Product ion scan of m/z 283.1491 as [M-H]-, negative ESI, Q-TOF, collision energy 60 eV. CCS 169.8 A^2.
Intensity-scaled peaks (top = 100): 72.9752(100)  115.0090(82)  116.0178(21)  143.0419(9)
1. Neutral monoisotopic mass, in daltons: 284.1558
2. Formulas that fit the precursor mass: C22H20 (-0.4 ppm), C14H24N2O2S (+1.9 ppm), C7H21FN8OS (+7.3 ppm); 19 CHNOPSFCl formulas within 10 ppm
3. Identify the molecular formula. C14H24N2O2S
4. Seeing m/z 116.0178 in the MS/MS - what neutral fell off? C10H17NO
5. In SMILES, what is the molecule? CC(C)(SCC(=O)NC1CCC1)C(=O)NC1CCC1
